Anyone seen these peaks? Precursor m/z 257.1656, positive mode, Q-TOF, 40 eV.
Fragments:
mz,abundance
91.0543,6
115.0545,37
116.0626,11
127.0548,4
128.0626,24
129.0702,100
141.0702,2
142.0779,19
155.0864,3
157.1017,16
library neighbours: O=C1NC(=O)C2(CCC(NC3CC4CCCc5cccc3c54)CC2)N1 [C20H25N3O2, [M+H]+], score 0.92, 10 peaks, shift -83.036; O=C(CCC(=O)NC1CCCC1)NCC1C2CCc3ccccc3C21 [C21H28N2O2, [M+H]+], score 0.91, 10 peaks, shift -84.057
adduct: [M+H]+
candidate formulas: C16H20N2O (+3.0 ppm), C11H20F4N2 (+8.0 ppm), C9H17FN8 (+9.0 ppm); 10 CHNOPSFCl formulas within 10 ppm
formula: C16H20N2O
rdbe: 8
name: 1-cyclopropyl-3-({2',3'-dihydrospiro[cyclopropane-1,1'-inden]-3-yl}methyl)urea
smiles: O=C(NCC1CC12CCc1ccccc12)NC1CC1
